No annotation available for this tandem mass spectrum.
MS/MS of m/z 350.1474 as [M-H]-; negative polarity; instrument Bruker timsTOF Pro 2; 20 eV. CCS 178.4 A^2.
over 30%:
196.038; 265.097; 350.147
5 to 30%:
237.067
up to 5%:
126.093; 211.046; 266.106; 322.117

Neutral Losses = C2H4 (ethylene) to 322.117
Formula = C18H20F3N3O
Smiles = c1(N2CCCC2C(=O)NCCC)cc(C(F)(F)F)nc2ccccc12
Name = N-propyl-1-[2-(trifluoromethyl)quinolin-4-yl]pyrrolidine-2-carboxamide
